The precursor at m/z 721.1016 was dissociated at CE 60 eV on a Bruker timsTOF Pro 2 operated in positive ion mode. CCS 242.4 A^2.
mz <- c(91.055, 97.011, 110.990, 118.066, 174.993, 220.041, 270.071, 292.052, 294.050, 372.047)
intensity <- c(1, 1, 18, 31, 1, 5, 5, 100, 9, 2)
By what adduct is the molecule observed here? [2M+Na]+
Which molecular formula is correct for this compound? C15H15N3O3S2
Formula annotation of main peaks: 292.052 C14H11N3NaOS+, 220.041 C9H11NNaO2S+, 118.066 C8H8N+
Deduced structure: CS(=O)(=O)Cc1ccccc1NCc1noc(-c2cccs2)n1
